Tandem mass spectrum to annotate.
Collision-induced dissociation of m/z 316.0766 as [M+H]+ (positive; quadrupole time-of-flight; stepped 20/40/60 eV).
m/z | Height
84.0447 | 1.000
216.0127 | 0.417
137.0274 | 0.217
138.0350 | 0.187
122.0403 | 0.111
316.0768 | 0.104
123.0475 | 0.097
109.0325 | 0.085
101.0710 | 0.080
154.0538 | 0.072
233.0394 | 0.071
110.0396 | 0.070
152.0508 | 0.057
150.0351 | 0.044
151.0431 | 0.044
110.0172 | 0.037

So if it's [M+H]+, the molecule itself is 316.0766 - 1.0073 = 315.0693 Da.
Mass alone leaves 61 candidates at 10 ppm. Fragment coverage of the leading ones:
C10H8F3N7O2 +0.5 ppm, 100%
C12H14FN3O4S +1.3 ppm, 100%
C15H11ClFN5 +2.0 ppm, 100%
C13H10FN7S -2.9 ppm, 100%
C13H7F2N7O +4.2 ppm, 100%
Coverage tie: C12H14FN3O4S and C10H8F3N7O2. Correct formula C12H14FN3O4S, mass error +1.3 ppm, RDBE 7.
Fragment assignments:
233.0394 C8H10FN2O3S+, loss of C4H5NO
216.0127 C8H7FNO3S+, loss of C4H8N2O
152.0508 C8H7FNO+, loss of C4H8N2O3S
150.0351 C8H5FNO+, loss of C4H10N2O3S
138.0350 C7H5FNO+, loss of C5H10N2O3S
122.0403 C7H5FN+, loss of C5H10N2O4S
110.0396 C6H5FN+, loss of C6H10N2O4S
101.0710 C4H9N2O+, loss of C8H6FNO3S
84.0447 C4H6NO+, loss of C8H9FN2O3S
Identified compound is 5-fluoro-2-methanesulfonamido-N-(5-oxopyrrolidin-3-yl)benzamide; C12H14FN3O4S; C1(=O)CC(NC(=O)c2cc(F)ccc2NS(C)(=O)=O)CN1
